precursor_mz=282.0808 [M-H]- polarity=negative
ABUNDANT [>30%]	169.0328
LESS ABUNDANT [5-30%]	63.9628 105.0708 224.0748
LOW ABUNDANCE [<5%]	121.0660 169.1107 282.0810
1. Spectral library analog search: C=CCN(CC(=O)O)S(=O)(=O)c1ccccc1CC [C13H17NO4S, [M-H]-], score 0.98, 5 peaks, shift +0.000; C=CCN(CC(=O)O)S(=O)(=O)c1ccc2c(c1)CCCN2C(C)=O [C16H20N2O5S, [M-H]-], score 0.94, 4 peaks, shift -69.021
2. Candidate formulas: C13H17NO4S (+0.9 ppm), C16H14ClN3 (+1.6 ppm), C6H12ClF2N9 (+3.0 ppm), C14H18FNS2 (+5.7 ppm), C11H16F3NO2S (+9.5 ppm); 28 CHNOPSFCl formulas within 10 ppm
3. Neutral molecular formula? C13H17NO4S
4. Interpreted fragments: 224.0748 C11H14NO2S-; 169.0328 C8H9O2S-; 105.0708 C8H9-; 63.9628 O2S-
5. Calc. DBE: 6
6. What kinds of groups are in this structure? carboxylic acid; sulfonamide; benzene ring
7. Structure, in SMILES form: C=CCN(CC(=O)O)S(=O)(=O)c1ccc(C)c(C)c1
8. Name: 2-[N-(prop-2-en-1-yl)-3,4-dimethylbenzenesulfonamido]acetic acid
9. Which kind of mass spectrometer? Bruker timsTOF Pro 2
10. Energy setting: stepped 20/40/60 eV
11. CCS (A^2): 165.6
